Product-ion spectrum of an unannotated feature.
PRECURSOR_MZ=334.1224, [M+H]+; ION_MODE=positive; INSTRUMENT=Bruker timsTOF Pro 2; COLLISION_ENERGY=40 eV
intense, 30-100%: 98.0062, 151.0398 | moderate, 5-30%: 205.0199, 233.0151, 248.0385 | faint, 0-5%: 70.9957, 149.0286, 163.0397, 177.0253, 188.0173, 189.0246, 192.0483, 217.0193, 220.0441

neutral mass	333.1147
precursor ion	C16H20N3O3S+
formula	C16H19N3O3S
rdbe	9
smiles	COc1cc(C(=O)N2CCC(N)C2)ccc1OCc1cscn1
